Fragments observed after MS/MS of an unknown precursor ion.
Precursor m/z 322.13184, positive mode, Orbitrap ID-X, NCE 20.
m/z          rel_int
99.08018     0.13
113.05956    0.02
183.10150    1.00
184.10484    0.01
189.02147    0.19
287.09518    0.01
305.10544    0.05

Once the [M+NH4]+ adduct is accounted for, M = 322.13184 - 18.0338 = 304.0980 Da.
Within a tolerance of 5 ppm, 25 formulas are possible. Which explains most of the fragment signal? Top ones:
C13H20O6S -0.1 ppm, 99%
C11H14F2N4O4 -1.0 ppm, 99%
C15H17N2O3P +1.1 ppm, 99%
Parsimony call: C13H20O6S (-0.1 ppm, RDBE 4) beats C11H14F2N4O4, which covers the fragments equally but needs more heteroatom kinds.
With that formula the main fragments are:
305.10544 C13H21O6S+, loss of ammonia from the adduct (H3N)
183.10150 C10H15O3+, loss of C3H9NO3S
Solution: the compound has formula C13H20O6S and SMILES CC1CCC(=O)CC(SCC(O)C(=O)O)CCC(=O)O1.
Compound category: Fatty Acyls / Fatty acids and conjugates
